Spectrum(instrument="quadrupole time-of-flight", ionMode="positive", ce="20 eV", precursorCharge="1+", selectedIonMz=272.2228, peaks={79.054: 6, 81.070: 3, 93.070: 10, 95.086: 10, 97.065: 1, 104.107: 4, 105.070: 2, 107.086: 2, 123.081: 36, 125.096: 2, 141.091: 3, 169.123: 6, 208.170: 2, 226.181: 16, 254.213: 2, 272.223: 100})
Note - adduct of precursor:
[M+H]+
Q: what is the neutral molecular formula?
C15H29NO3
What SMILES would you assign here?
CCOC1CC(NCC(O)C(C)C)C12CCOCC2
